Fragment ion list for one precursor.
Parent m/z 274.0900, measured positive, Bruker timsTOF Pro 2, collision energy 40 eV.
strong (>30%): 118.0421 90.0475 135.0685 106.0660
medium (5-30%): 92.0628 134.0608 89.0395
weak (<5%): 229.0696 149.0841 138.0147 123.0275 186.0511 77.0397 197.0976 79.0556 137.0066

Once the [M+H]+ adduct is accounted for, M = 274.0900 - 1.0073 = 273.0827 Da.
formula_candidates=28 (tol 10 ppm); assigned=C15H15NO2S; error=+1.4 ppm; rdbe=9
Explained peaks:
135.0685 C8H9NO+, loss of C7H7OS
118.0421 C8H6O+, loss of C7H10NOS
106.0660 C7H8N+, loss of C8H8O2S
92.0628 C7H8+, loss of C8H8NO2S
90.0475 C7H6+, loss of C8H10NO2S
Parts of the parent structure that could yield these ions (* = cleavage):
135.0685 *Cc1ccc(C(N)=O)cc1
118.0421 *Cc1ccc(C(*)=O)cc1
92.0628 *Cc1ccc(*)cc1
90.0475 *Cc1ccc(*)cc1
All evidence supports C15H15NO2S with the connectivity COc1cccc(SCc2ccc(C(N)=O)cc2)c1.
